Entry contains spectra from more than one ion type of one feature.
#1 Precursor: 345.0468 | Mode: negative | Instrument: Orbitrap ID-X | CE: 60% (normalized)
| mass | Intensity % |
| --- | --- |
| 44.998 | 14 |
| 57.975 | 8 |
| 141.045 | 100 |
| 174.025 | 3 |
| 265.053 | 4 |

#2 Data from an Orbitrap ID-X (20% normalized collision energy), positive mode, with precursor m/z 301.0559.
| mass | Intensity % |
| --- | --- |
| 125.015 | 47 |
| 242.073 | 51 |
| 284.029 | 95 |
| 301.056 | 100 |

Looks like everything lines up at 300.0486 from 345.0468 as [M+HCOO]-; 300.0486 from 301.0559 as [M+H]+ neutral.
1. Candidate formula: C16H13ClN2S
2. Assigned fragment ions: from the [M+H]+ precursor, 284.029 C16H11ClNS+; 242.073 C15H13ClN+; 125.015 C7H6Cl+
3. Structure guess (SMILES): NC(=S)c1cn(Cc2ccc(Cl)cc2)c2ccccc12
